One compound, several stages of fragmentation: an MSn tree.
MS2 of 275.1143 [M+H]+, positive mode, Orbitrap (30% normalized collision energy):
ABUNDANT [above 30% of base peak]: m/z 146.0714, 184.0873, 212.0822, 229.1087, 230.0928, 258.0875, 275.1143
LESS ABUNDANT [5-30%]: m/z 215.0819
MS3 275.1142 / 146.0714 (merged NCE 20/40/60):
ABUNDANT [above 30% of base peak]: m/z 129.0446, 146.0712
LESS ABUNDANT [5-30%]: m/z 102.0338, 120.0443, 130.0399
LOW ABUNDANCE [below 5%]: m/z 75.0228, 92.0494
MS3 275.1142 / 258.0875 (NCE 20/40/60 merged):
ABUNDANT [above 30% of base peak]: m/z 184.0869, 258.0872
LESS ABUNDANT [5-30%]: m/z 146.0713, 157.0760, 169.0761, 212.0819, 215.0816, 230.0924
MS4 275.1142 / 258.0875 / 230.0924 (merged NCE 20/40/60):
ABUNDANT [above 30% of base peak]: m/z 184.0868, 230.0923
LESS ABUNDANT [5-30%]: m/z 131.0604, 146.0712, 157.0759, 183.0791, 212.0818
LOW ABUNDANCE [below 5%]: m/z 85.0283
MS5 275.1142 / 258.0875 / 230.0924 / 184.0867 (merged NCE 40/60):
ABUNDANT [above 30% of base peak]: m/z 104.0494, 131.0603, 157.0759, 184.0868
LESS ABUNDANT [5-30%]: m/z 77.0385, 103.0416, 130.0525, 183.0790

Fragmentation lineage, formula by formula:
C13H15N4O3+, minus C5H7NO3 gives C8H8N3+
C13H15N4O3+, minus H3N gives C13H12N3O3+, minus CO gives C12H12N3O2+, minus CH2O2 gives C11H10N3+
1. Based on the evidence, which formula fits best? C13H14N4O3
2. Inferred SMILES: NC(=O)CCC(Nc1ncnc2ccccc12)C(=O)O
